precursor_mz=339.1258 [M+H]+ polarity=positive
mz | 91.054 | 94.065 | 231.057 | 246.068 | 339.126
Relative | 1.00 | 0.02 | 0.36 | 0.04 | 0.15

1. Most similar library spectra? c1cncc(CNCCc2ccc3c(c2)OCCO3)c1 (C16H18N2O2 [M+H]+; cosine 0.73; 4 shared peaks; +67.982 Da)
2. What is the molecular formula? C20H19ClN2O
3. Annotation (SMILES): Clc1cc(CNCc2cccnc2)ccc1OCc1ccccc1
4. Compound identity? N-[4-(benzyloxy)-3-chlorobenzyl]-N-(3-pyridinylmethyl)amine
5. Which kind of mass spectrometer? Orbitrap ID-X
6. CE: NCE 15%
